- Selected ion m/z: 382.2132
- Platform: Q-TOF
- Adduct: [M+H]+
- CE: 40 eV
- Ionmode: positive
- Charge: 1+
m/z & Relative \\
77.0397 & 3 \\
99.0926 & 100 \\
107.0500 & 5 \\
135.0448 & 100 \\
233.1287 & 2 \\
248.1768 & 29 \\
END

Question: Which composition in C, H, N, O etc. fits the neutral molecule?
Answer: C22H27N3O3
Question: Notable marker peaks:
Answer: 77.0397 = phenyl
Question: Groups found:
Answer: amide; phenol; tertiary amine; benzene ring; piperazine
Question: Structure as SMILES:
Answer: Cc1ccc(C(=O)N2CCN(CC(=O)Nc3cccc(C)c3C)CC2)c(O)c1
